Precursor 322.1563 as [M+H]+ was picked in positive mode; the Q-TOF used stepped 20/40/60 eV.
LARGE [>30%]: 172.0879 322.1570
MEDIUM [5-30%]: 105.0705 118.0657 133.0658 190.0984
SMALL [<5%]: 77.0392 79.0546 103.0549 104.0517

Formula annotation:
C19H19N3O2
SMILES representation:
Cc1cccc(C(=O)OCc2nnc(-c3ccccc3)n2C)c1C
Give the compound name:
(4-methyl-5-phenyl-4H-1,2,4-triazol-3-yl)methyl 2,3-dimethylbenzoate
